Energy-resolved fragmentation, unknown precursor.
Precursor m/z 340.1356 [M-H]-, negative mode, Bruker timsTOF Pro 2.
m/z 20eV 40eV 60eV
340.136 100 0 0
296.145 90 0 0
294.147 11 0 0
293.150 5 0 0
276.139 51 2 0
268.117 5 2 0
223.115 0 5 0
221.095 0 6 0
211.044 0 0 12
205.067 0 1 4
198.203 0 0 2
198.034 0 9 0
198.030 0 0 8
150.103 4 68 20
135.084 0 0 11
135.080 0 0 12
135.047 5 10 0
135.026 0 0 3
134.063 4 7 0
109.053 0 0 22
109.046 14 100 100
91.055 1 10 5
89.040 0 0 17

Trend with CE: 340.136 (C20H19FNO3-) dominant early, 109.046 (C7H6F-) dominant late.
- Which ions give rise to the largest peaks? 296.145 C19H19FNO-; 276.139 C19H18NO-; 109.053 C6H7NO-; 109.046 C7H6F-
- Write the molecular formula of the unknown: C20H20FNO3
- SMILES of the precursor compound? O=C(O)Cc1cccc(C(=O)NC2(Cc3cccc(F)c3)CCC2)c1
